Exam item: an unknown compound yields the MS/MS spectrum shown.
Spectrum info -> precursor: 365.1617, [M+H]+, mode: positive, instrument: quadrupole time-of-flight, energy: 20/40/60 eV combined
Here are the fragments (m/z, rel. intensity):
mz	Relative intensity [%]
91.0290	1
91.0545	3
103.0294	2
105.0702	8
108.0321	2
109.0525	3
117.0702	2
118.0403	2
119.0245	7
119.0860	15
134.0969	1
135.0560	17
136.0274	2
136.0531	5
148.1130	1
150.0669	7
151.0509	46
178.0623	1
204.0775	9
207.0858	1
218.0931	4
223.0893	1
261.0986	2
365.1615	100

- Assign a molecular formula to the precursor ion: C20H21N4O3+
- Write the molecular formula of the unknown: C20H20N4O3
- What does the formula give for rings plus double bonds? 13
- Structure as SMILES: COc1cc(-c2noc(C3CC(=O)N(CCc4ccccc4)C3)n2)ccn1
